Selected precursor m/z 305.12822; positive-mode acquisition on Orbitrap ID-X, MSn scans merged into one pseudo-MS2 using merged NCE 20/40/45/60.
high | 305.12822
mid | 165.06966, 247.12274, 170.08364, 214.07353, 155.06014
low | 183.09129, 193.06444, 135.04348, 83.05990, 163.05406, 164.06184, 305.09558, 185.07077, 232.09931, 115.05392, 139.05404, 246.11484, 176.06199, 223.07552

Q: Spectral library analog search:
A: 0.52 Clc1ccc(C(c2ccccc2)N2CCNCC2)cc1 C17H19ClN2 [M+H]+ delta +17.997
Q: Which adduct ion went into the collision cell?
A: [M+H-H2O]+
Q: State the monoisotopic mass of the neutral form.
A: 322.1317
Q: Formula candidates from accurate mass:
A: C19H18N2O3 (-0.7 ppm), C14H18F4N2O2 (+3.3 ppm), C14H21F3N2OS (-3.6 ppm), C12H15FN8O2 (+4.1 ppm); 24 CHNOPSFCl formulas within 5 ppm
Q: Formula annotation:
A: C19H18N2O3
Q: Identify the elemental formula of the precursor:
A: C19H17N2O2+
Q: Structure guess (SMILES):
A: c12ccc(C(O)(Cc3nccn3C)c3ccccc3)cc1OCO2
